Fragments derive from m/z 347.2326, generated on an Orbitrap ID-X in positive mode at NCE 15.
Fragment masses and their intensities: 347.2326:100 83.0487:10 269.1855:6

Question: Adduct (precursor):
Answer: [M+H]+
Question: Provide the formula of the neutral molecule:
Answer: C20H30N2O3
Question: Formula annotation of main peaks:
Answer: 83.0487 C5H7O+
Question: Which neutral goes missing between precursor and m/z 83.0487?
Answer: C15H24N2O2
Question: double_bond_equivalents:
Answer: 7
Question: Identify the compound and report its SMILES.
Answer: CCN1CCN(C(=O)COc2cccc(C(C)C)c2)CC12CCOC2
